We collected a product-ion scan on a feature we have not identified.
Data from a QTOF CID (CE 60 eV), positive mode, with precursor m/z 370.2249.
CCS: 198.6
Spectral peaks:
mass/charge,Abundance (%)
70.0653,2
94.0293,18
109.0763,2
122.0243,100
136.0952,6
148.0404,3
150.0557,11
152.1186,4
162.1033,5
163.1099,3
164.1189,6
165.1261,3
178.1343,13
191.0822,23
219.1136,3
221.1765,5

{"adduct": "[M+H]+", "neutral_mass": "369.2165", "fragments": "191.0822 C10H11N2O2+, 122.0243 C6H4NO2+, 94.0293 C5H4NO+", "formula": "C20H27N5O2", "rdbe": "10", "groups": "amide; aniline nitrogen; pyridine; piperazine; pyrimidine", "smiles": "O=C(c1ccc(OCC)nc1)N1CCN(c2cc(C)nc(C(C)C)n2)CC1", "name": "4-[4-(6-ethoxypyridine-3-carbonyl)piperazin-1-yl]-6-methyl-2-(propan-2-yl)pyrimidine"}
